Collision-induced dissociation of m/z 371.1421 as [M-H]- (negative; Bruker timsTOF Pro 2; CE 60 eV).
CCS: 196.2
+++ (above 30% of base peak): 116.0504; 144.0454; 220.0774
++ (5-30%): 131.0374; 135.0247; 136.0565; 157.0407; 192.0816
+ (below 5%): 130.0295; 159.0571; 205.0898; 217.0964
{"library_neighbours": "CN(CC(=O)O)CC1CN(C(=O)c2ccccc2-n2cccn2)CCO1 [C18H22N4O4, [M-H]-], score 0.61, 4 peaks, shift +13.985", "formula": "C20H21FN2O4", "fragments": "220.0774 C12H11FNO2-, 157.0407 C9H5N2O-, 144.0454 C9H6NO-, 136.0565 C8H7FN-, 135.0247 C8H4FO-, 131.0374 C8H5NO-, 130.0295 C8H4NO-, 116.0504 C8H6N-", "smiles": "O=C(O)c1ccc(CNC(=O)C(c2ccccc2F)N2CCOCC2)cc1", "name": "4-{[2-(2-fluorophenyl)-2-(morpholin-4-yl)acetamido]methyl}benzoic acid"}
